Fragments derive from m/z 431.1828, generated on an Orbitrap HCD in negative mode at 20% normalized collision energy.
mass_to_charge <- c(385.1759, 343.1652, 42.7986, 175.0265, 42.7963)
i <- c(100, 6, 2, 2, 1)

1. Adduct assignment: [M+HCOO]-
2. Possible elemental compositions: C20H32FO2PS (+0.3 ppm), C21H26N2O5 (+1.1 ppm), C16H26F4N2O4 (+4.5 ppm), C15H28F2N2O7 (-4.8 ppm), C15H35N2O3PS2 (+5.0 ppm); 41 CHNOPSFCl formulas within 5 ppm
3. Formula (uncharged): C21H26N2O5
4. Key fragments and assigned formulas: 385.1759 C21H25N2O5-; 343.1652 C19H23N2O4-
5. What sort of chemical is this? Organoheterocyclic compounds > Benzoxazines > Benzoxazinones
6. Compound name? Olodaterol
7. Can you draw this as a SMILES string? C(C)(C)(Cc1ccc(OC)cc1)NCC(O)c1cc(O)cc2c1OCC(=O)N2
